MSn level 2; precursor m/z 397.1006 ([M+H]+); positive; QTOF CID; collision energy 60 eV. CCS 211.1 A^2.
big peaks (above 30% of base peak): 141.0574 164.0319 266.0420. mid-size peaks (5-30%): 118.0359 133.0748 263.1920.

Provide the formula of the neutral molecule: C18H15F3N2O5. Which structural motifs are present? carboxylic acid, amide, benzene ring, pyridine, morpholine, trifluoromethyl. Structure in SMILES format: O=C(O)C1CN(C(=O)c2ccc(Oc3ccc(C(F)(F)F)cn3)cc2)CCO1. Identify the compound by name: 4-(4-{[5-(trifluoromethyl)pyridin-2-yl]oxy}benzoyl)morpholine-2-carboxylic acid.
